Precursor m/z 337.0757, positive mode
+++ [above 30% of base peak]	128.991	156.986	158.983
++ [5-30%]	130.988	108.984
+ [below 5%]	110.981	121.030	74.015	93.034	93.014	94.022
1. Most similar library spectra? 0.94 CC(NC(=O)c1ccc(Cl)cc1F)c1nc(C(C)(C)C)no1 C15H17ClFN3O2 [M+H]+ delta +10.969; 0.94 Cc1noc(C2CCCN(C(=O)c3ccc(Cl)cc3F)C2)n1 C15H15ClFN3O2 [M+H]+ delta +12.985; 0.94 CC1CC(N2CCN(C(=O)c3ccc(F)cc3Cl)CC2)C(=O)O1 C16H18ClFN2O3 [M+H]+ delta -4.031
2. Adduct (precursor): [M+H]+
3. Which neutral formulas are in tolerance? C16H14ClFN2O3 (+2.2 ppm), C12H13ClN8S (+3.5 ppm), C20H14FO2P (-9.3 ppm), C13H15ClF6O (-9.3 ppm); 110 CHNOPSFCl formulas within 10 ppm
4. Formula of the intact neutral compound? C16H14ClFN2O3
5. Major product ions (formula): 156.986 C7H3ClFO+; 128.991 C6H3ClF+; 108.984 C6H2Cl+
6. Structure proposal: CON(C)C(=O)c1ccc(NC(=O)c2cc(Cl)ccc2F)cc1
7. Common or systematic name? 5-chloro-2-fluoro-N-{4-[methoxy(methyl)carbamoyl]phenyl}benzamide
8. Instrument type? Bruker timsTOF Pro 2
9. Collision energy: 60 eV
10. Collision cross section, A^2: 179.9
